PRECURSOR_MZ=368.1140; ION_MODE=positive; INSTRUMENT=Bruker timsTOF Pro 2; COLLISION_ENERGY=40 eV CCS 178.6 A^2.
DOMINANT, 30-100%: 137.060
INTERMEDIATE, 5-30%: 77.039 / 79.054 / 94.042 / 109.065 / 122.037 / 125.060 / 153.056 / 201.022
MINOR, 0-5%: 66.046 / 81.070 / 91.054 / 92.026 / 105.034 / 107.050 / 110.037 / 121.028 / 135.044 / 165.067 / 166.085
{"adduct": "[M+H]+", "formula": "C15H20F3NO4S", "fragments": "201.022 C8H9O4S+, 125.060 C7H9O2+, 122.037 C7H6O2+, 109.065 C7H9O+, 94.042 C6H6O+, 81.070 C6H9+, 79.054 C6H7+, 77.039 C6H5+", "diagnostic_ions": "77.039 = phenyl", "smiles": "COc1ccc(S(=O)(=O)NC2CCCC(C(F)(F)F)C2)cc1OC"}
